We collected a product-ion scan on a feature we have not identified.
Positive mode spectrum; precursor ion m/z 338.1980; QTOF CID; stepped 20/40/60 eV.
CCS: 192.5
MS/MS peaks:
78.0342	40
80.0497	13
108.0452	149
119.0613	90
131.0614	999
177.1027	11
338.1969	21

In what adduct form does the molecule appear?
[M+H]+
Candidate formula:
C19H23N5O
Please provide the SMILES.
Cn1cccc1C(=O)NC1CCN(Cc2cnc3ccccn23)CC1
